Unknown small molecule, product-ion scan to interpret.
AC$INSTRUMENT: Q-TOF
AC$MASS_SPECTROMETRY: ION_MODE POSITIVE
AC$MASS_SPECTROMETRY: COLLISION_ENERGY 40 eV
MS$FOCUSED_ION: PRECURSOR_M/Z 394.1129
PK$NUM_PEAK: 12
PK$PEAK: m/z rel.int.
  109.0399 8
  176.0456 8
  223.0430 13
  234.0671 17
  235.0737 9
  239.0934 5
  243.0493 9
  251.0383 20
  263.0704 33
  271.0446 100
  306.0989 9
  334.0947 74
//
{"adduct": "[M+H]+", "neutral_mass": "393.1049", "precursor_ion": "C17H15F3N5O3+", "formula": "C17H14F3N5O3", "name": "N-(2-hydroxy-5-methylphenyl)-1-(6-methoxypyridazin-3-yl)-5-(trifluoromethyl)-1H-pyrazole-4-carboxamide", "smiles": "COc1ccc(-n2ncc(C(=O)Nc3cc(C)ccc3O)c2C(F)(F)F)nn1"}
